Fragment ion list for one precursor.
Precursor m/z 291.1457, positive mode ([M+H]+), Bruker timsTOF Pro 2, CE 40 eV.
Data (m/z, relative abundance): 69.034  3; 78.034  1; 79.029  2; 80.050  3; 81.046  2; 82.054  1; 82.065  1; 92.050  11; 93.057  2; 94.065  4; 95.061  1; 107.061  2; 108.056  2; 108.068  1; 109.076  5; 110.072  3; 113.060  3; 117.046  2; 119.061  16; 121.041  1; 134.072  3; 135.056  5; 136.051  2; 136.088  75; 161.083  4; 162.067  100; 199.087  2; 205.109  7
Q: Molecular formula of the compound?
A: C14H18N4O3
Q: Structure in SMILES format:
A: O=C(NCCOC(=O)C1CC1)Nc1ccc(C2CC2)nn1
